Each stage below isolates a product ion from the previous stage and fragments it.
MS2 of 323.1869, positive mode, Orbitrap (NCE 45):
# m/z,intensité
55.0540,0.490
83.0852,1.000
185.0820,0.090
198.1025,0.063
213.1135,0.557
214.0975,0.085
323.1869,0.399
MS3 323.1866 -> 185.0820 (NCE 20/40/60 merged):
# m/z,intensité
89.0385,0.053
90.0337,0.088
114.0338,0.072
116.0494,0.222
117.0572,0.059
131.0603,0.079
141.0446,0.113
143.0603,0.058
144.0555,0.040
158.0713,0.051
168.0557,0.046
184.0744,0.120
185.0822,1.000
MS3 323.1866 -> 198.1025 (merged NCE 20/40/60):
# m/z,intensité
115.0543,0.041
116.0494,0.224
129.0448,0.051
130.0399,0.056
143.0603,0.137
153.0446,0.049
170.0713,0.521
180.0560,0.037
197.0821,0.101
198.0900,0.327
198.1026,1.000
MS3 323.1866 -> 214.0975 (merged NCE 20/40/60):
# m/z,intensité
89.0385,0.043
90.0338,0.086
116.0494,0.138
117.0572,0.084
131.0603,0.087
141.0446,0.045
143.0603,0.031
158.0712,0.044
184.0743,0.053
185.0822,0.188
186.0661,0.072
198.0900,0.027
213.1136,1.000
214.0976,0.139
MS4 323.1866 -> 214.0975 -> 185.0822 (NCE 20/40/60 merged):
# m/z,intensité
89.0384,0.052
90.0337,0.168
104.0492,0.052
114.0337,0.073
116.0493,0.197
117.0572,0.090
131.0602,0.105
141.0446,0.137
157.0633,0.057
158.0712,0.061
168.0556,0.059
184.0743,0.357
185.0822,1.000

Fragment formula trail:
C19H23N4O+ -(C9H14O)-> C10H9N4+
Adduct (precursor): [M+H]+. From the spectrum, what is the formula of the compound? C19H22N4O. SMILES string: CCn1nccc1-c1cccc(-c2noc(C3CCCCC3)n2)c1. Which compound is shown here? 5-cyclohexyl-3-[3-(1-ethyl-1H-pyrazol-5-yl)phenyl]-1,2,4-oxadiazole.
